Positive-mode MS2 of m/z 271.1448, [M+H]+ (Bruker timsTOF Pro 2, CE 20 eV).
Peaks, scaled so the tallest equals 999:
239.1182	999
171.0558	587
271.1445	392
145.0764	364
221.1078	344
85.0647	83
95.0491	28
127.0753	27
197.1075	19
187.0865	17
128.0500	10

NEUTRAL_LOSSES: CH4O (methanol) to 239.1182
Best-fit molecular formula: C16H18N2O2
Q: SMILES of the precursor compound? COC1(CC(=O)Nc2cc3ccccc3cn2)CCC1
